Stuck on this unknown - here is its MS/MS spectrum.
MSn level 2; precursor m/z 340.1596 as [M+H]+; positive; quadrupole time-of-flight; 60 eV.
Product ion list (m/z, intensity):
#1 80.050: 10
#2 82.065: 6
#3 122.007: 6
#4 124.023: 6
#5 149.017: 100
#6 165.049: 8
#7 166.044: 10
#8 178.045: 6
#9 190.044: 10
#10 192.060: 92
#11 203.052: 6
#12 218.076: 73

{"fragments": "218.076 C11H12N3S+, 192.060 C9H10N3S+, 149.017 C7H5N2S+", "formula": "C18H21N5S", "groups": "tertiary amine; aniline nitrogen; pyridine; piperazine; thiophene; pyrimidine", "smiles": "Cc1cc2c(N3CCN(CCc4ccccn4)CC3)ncnc2s1"}
